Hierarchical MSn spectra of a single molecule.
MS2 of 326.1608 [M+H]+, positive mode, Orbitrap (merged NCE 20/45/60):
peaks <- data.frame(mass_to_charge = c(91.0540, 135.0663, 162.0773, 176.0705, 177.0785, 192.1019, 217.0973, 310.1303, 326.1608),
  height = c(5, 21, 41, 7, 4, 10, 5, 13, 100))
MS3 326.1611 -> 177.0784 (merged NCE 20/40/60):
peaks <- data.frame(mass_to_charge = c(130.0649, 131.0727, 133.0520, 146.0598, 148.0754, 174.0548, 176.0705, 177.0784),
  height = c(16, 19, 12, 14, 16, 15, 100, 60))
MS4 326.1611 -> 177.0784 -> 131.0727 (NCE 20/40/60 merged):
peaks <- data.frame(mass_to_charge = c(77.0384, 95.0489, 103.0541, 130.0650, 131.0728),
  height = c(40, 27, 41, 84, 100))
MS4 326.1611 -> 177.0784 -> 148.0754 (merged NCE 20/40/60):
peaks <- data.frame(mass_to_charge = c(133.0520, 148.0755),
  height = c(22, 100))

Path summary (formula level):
C17H20N5O2+ -(C7H9N4)-> C10H11NO2+ -(CH2O2)-> C9H9N+
C17H20N5O2+ -(C7H9N4)-> C10H11NO2+ -(CHO)-> C9H10NO+
{"formula": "C17H19N5O2", "smiles": "COc1cc2c(cc1OC)CN(c1ccc3nnc(C)n3n1)CC2"}
